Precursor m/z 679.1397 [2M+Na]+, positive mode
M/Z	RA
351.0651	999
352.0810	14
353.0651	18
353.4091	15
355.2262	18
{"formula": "C13H17ClN4O2S", "instrument": "Bruker timsTOF Pro 2", "collision_energy": "20 eV", "ccs": "250.0"}
